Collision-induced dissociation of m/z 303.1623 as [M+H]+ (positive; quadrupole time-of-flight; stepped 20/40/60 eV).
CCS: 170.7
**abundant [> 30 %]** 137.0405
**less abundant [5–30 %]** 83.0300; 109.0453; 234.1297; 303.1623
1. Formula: C16H19FN4O
2. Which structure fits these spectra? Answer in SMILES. Cc1cccc(C(=O)N2CCC(Cn3cncn3)CC2)c1F
